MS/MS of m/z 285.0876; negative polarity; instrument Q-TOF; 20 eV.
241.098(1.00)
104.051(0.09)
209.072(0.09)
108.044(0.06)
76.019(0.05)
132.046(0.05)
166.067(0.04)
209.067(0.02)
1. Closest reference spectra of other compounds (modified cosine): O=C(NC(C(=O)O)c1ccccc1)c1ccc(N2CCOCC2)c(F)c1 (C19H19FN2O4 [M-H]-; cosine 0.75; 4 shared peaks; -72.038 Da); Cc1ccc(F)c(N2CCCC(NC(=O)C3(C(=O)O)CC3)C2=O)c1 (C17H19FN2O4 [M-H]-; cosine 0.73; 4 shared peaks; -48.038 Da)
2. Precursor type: [M-H]-
3. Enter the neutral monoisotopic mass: 286.0954
4. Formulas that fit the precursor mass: C12H18ClF3O2 (+0.5 ppm), C15H14N2O4 (-1.7 ppm), C18H16ClF (+8.5 ppm); 40 CHNOPSFCl formulas within 10 ppm
5. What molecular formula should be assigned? C15H14N2O4
6. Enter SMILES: COc1ccc(C(=O)NC(C(=O)O)c2ccccc2)cn1
